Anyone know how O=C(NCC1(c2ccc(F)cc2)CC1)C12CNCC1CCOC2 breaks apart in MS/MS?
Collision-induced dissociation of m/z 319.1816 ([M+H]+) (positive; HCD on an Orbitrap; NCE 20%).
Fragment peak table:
126.0912 13
149.0760 10
154.0861 24
171.1127 3
178.1026 5
319.1813 100
